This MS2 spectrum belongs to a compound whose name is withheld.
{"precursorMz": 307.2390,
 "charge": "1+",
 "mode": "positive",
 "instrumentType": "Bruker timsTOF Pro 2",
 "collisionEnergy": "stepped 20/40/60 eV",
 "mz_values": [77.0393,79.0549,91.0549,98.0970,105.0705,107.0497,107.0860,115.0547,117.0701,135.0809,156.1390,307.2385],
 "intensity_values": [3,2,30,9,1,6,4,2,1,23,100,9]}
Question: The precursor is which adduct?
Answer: [M+H]+
Question: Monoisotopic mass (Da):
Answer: 306.2307
Question: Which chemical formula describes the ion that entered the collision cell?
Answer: C18H31N2O2+
Question: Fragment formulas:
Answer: 156.1390 C9H18NO+; 135.0809 C9H11O+; 91.0549 C7H7+
Question: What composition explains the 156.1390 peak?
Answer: C9H18NO+
Question: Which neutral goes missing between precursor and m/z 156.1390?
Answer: C9H13NO
Question: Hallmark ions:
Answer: 91.0549 = benzyl/tropylium, 77.0393 = phenyl
Question: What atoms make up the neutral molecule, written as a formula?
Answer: C18H30N2O2
Question: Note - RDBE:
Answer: 5
Question: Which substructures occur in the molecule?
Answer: alcohol; secondary amine; tertiary amine; benzene ring; piperidine
Question: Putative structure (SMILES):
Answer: C1CN(CC(C)O)CCC1CNCc1ccccc1OCC
